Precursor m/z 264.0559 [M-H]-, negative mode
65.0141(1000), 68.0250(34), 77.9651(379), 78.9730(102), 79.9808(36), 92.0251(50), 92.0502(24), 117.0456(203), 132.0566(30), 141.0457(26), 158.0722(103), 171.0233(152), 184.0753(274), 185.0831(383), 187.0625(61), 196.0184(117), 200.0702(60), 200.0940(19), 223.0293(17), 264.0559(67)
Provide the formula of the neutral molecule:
C10H11N5O2S
Which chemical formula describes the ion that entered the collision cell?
C10H10N5O2S-
Which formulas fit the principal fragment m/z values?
185.0831 C10H9N4-, 184.0753 C10H8N4-, 77.9651 NO2S-
Chemotaxonomic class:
Benzenesulfonamides
Contained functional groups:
aniline nitrogen, sulfonamide, benzene ring, pyrimidine
Identify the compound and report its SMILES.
c1(N)cc(Nc2ccc(S(N)(=O)=O)cc2)ncn1
Identity:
4-[(6-AMINO-4-PYRIMIDINYL)AMINO]BENZENESULFONAMIDE
Which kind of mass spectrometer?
Orbitrap ID-X
Collision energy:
NCE 45
